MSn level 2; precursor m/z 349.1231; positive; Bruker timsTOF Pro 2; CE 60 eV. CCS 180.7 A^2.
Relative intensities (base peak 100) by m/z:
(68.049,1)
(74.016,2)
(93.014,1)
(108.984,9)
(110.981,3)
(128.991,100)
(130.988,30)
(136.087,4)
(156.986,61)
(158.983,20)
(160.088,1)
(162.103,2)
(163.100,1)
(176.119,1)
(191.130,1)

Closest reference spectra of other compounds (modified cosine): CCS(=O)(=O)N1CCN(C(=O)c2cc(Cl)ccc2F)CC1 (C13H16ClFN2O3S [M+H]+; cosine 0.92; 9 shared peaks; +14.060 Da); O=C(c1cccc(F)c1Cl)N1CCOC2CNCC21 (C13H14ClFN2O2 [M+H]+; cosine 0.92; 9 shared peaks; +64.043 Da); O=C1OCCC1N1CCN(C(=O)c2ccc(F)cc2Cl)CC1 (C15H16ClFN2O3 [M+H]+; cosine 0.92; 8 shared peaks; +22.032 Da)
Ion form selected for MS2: [M+H]+
Neutral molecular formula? C17H18ClFN4O
Major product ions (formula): 156.986 C7H3ClFO+; 128.991 C6H3ClF+; 108.984 C6H2Cl+
What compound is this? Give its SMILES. O=C(c1cc(F)cc(Cl)c1)N1CCCC(c2n[nH]c(C3CC3)n2)C1
